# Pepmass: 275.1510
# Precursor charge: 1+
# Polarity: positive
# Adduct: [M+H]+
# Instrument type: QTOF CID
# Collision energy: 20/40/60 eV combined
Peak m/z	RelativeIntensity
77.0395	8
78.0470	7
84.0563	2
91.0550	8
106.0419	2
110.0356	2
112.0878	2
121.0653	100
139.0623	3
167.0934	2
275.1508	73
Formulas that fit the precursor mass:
C9H21F3N4S (-0.7 ppm), C6H20ClFN8O (+1.7 ppm), C14H18N4O2 (+2.7 ppm), C13H22O6 (+7.6 ppm); 13 CHNOPSFCl formulas within 10 ppm
Molecular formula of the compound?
C14H18N4O2
Exercise: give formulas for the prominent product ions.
139.0623 C5H7N4O+, 121.0653 C8H9O+, 91.0550 C7H7+, 78.0470 C6H6+, 77.0395 C6H5+
Diagnostic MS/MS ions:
121.0653 = methoxybenzyl, 91.0550 = benzyl/tropylium, 77.0395 = phenyl
Substructures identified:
amide; methoxy; benzene ring
Inferred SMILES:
CCn1nnc(C)c1C(=O)NCc1ccc(OC)cc1
